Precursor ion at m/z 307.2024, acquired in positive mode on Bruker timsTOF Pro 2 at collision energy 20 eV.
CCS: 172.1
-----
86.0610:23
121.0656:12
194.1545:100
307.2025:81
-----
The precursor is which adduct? [M+H]+. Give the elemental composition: C17H26N2O3. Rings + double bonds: 6. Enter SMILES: COc1ccccc1CC(C)(C)CNC(=O)C1COCCN1.
